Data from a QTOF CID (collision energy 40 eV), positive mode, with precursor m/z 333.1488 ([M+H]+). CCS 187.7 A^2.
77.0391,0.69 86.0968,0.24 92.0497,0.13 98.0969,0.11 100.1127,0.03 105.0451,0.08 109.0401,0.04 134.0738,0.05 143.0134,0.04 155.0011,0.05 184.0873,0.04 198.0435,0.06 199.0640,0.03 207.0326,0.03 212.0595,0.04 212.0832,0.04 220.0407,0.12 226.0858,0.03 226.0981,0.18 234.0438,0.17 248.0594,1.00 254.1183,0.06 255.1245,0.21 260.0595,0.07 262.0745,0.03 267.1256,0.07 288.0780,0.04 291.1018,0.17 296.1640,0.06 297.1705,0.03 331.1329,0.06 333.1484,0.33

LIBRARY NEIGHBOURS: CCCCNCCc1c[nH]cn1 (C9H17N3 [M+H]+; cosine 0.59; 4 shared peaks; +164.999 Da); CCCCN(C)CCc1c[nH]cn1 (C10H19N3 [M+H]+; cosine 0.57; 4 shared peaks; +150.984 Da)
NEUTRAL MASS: 332.1404
CANDIDATE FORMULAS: C17H21ClN4O (+3.4 ppm), C20H19F3O (+8.2 ppm), C17H26F2S2 (-8.7 ppm), C19H24O3S (-9.3 ppm); 56 CHNOPSFCl formulas within 10 ppm
FORMULA: C17H21ClN4O
PRECURSOR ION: C17H22ClN4O+
FRAGMENTS: 291.1018 C14H16ClN4O+, 255.1245 C14H15N4O+, 248.0594 C12H11ClN3O+, 234.0438 C11H9ClN3O+, 226.0981 C13H12N3O+, 92.0497 C6H6N+, 86.0968 C5H12N+, 77.0391 C6H5+
NEUTRAL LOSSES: C3H6 (propene) to 291.1018
DIAGNOSTIC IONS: 77.0391 = phenyl
GROUPS: tertiary amine, benzene ring, piperazine, aryl chloride
NAME: 4-chloro-2-phenyl-5-(4-propylpiperazin-1-yl)-2,3-dihydropyridazin-3-one
SMILES: CCCN1CCN(c2cnn(-c3ccccc3)c(=O)c2Cl)CC1
